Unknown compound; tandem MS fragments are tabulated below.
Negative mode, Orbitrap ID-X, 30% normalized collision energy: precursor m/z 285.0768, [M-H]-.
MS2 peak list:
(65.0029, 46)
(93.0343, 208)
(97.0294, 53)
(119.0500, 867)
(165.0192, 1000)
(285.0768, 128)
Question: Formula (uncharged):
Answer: C16H14O5
Question: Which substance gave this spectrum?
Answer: Sakuranetin
Question: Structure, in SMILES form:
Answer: COc1cc(O)c2c(c1)OC(c1ccc(O)cc1)CC2=O
Question: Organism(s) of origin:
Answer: Piper crassinervium, Populus tremuloides, Artemisia campestris and 52 more
